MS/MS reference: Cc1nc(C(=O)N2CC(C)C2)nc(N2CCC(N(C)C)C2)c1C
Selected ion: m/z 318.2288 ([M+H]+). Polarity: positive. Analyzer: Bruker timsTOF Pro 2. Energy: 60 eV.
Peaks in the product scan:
134.072 (100.0), 189.115 (89.1), 93.046 (85.1), 203.130 (68.6), 105.046 (67.6), 146.072 (63.0), 174.102 (37.5), 148.088 (32.8), 157.077 (32.5), 142.053 (25.6), 162.103 (25.1), 175.099 (24.1), 106.066 (23.5), 205.110 (22.3), 130.066 (21.5), 133.076 (21.1), 176.110 (19.1), 117.058 (18.1), 78.035 (14.9)
